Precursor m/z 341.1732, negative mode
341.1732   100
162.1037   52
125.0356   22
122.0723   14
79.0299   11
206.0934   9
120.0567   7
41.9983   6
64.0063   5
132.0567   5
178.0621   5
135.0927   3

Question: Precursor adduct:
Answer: [M-H]-
Question: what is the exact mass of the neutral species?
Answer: 342.1804
Question: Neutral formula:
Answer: C17H22N6O2
Question: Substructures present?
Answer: pyrrolidine; pyrimidine
Question: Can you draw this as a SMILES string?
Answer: Cc1ncnc(N2CC3CN(c4cc(=O)n(C)c(=O)[nH]4)CC3C2)c1C
Question: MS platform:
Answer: Orbitrap ID-X, MSn scans merged into one pseudo-MS2
Question: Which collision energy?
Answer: merged NCE 20/40/60
